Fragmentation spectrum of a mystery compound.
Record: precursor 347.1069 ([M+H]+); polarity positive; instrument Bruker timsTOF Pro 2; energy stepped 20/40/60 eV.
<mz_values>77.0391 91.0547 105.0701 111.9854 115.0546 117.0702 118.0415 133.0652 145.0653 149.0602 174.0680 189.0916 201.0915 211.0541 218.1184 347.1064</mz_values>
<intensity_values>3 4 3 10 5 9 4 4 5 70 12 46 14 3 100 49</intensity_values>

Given [M+H]+, one obtains M = 347.1069 - 1.0073 = 346.0996 Da.
Neutral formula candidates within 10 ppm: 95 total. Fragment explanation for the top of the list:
C16H16FN4O2P +0.4 ppm, 97%
C10H18N8O2S2 +0.6 ppm, 96%
C14H19FN2O5S -0.7 ppm, 100%
C17H18N2O4S +2.6 ppm, 100%
Rather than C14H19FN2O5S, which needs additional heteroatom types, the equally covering C17H18N2O4S is selected (+2.6 ppm, RDBE 10).
Top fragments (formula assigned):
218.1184 C13H16NO2+, loss of C4H3NO2S
201.0915 C13H13O2+, loss of C4H6N2O2S
189.0916 C12H13O2+, loss of C5H6N2O2S
174.0680 C11H10O2+, loss of C6H9N2O2S
149.0602 C9H9O2+, loss of C8H10N2O2S
117.0702 C9H9+, loss of C8H10N2O4S
111.9854 C4H2NOS+, loss of C13H17NO3
Answer: C17H18N2O4S, O=C(O)c1csc(CN2CCCC2c2cccc3c2OCCO3)n1
